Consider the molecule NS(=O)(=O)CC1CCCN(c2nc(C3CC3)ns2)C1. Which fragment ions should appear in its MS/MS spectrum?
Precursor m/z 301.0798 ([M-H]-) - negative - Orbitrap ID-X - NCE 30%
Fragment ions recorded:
peak 61.970 10 NOS-
peak 63.962 4 O2S-
peak 64.970 4 HO2S-
peak 79.981 100 H2NO2S-
peak 140.028 7 C5H6N3S-
peak 220.091 3 C11H14N3S-
peak 237.118 3
peak 301.080 13 C11H17N4O2S2-
